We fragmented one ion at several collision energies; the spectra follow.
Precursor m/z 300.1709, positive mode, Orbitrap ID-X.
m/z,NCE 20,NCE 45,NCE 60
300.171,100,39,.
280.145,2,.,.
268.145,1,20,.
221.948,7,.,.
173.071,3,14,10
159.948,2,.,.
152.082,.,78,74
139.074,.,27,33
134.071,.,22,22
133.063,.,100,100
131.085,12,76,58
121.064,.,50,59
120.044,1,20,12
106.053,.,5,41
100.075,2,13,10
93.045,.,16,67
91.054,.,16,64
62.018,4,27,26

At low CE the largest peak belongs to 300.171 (C17H22N3O2+); by high CE, 133.063 (C7H7N3+) is largest.
Adduct: [M+H]+
Fragments: 268.145 C16H18N3O+, 173.071 C10H9N2O+, 152.082 C7H10N3O+, 139.074 C6H9N3O+, 134.071 C7H8N3+, 133.063 C7H7N3+, 131.085 C10H11+, 106.053 C6H6N2+
Formula: C17H21N3O2
Smiles: COCc1cc(N2CCC(c3ccccc3OC)C2)ncn1
